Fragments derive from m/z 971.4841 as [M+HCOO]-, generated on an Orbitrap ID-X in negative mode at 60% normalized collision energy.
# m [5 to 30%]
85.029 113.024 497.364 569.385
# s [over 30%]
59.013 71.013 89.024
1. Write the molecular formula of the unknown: C47H74O18
2. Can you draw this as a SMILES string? CC1(C)CCC2(C(=O)O)CCC3(C)C(=CCC4C5(C)CCC(OC6OC(C(=O)OC7OC(CO)C(O)C(O)C7O)C(OC7OC(CO)C(O)C7O)C(O)C6O)C(C)(C)C5CCC43C)C2C1
3. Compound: Chikusetsusaponin-Ib
